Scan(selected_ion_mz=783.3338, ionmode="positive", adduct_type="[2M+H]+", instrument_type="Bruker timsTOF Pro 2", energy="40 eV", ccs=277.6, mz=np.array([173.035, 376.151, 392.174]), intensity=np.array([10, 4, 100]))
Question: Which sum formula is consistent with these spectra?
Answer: C21H21N5O3
Question: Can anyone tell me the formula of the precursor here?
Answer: C42H43N10O6+
Question: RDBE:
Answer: 14
Question: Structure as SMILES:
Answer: NC(=O)c1ccc(CN2CCN(C(=O)c3ccc(-c4ncon4)cc3)CC2)cc1
